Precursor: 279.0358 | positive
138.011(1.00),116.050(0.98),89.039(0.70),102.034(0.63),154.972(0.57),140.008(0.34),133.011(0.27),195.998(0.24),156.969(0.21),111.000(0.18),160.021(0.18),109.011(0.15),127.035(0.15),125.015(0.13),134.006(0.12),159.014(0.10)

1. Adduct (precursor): [M+H]+
2. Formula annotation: C13H11ClN2OS
3. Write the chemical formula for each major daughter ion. 195.998 C9H7ClNS+; 160.021 C9H6NS+; 159.014 C9H5NS+; 125.015 C7H6Cl+; 111.000 C6H4Cl+
4. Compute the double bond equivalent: 9
5. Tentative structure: O=C(NC1CC1)c1cnc(-c2ccccc2Cl)s1
6. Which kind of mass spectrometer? Bruker timsTOF Pro 2
7. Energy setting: 60 eV
8. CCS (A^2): 161.2
